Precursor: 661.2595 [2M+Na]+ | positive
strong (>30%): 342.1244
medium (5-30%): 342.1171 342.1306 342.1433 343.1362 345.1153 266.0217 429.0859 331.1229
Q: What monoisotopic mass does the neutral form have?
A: 319.1354
Q: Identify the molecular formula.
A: C16H21N3O2S
Q: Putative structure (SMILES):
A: Cc1ncc(CNC(=O)NCC(C)Oc2ccccc2C)s1
Q: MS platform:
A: Bruker timsTOF Pro 2
Q: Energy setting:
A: 20 eV
Q: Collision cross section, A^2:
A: 240.5
